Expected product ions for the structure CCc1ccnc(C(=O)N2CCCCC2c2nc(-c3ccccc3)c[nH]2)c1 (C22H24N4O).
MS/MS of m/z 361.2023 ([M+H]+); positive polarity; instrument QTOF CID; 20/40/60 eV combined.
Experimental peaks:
79.055; 4 <C6H7+> / 91.055; 5 <C7H7+> / 106.066; 40 <C7H8N+> / 118.066; 8 <C8H8N+> / 134.061; 7 <C8H8NO+> / 157.077; 11 <C10H9N2+> / 183.092; 10 <C12H11N2+> / 185.108; 5 <C12H13N2+> / 195.093; 5 <C13H11N2+> / 211.124; 34 <C14H15N2+> / 254.130; 6 <C15H16N3O+> / 361.204; 100 <C22H25N4O+>
CCS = 193.6
